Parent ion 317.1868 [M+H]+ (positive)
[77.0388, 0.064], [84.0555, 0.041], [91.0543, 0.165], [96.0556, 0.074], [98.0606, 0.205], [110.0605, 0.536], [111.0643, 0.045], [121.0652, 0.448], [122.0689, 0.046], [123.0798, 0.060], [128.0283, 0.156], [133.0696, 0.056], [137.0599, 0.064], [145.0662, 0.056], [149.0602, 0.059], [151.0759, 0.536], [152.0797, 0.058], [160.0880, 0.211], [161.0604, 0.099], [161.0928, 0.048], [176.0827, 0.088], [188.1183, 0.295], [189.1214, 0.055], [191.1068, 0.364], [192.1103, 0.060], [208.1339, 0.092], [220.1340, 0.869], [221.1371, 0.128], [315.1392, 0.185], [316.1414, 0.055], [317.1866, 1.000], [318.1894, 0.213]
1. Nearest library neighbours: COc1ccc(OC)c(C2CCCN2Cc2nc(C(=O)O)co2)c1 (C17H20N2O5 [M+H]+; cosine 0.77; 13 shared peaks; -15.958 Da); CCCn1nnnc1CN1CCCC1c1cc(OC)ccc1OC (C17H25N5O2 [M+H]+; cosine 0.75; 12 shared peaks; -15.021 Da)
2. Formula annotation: C18H24N2O3
3. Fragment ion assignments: 220.1340 C13H18NO2+; 151.0759 C9H11O2+; 110.0605 C6H8NO+
4. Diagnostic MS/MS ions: 91.0543 = benzyl/tropylium
5. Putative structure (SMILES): COc1ccc(OC)cc1C1CCCN1Cc1nc(C)c(C)o1
6. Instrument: Bruker timsTOF Pro 2
7. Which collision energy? 20/40/60 eV combined
8. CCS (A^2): 176.2
